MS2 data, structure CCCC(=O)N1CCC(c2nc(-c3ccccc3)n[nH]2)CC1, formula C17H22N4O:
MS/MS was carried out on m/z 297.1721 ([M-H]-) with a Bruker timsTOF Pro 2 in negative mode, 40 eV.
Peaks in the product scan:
#peak_mz  RelativeIntensity
227.130  100
198.104  8
183.080  8
225.115  5
210.103  4
170.072  3
86.061  3
